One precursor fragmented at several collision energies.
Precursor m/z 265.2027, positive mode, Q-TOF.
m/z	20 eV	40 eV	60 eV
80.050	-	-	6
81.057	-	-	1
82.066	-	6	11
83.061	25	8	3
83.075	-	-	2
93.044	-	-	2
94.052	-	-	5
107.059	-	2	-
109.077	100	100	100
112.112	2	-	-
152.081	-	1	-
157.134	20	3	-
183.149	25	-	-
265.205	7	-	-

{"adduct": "[M+H]+", "fragments": "183.149 C10H19N2O+; 157.134 C8H17N2O+; 109.077 C6H9N2+; 83.061 C4H7N2+; 82.066 C5H8N+", "formula": "C14H24N4O", "name": "3-[1-(1-methyl-1H-pyrazol-4-yl)ethyl]-1-[(1r,4r)-4-methylcyclohexyl]urea", "smiles": "CC1CCC(NC(=O)NC(C)c2cnn(C)c2)CC1"}
